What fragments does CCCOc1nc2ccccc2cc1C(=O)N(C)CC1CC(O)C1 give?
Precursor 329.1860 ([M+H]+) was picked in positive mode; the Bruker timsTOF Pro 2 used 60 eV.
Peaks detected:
**faint [<5%]** 130.066 [C9H8N+] 158.061 [C10H8NO+]
**moderate [5-30%]** 89.040 174.056 [C10H8NO2+] 144.046 [C9H6NO+] 101.040
**intense [>30%]** 116.050 [C8H6N+] 172.040 [C10H6NO2+] 128.051 [C9H6N+]
